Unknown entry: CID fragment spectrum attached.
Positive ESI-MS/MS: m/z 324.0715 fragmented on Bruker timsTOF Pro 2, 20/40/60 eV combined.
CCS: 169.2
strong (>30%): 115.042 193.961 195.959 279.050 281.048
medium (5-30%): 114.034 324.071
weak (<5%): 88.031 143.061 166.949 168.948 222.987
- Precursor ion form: [M+H]+
- What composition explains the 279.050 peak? C13H16BrN2+
- Losses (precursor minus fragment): CH3NO (formamide (or NH3 + CO)) to 279.050
- Provide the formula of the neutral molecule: C14H18BrN3O
- Which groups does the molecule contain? amide; secondary amine; nitrile; benzene ring; aryl bromide
- Assigned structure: CCC(C)C(NCc1ccc(C#N)cc1Br)C(N)=O
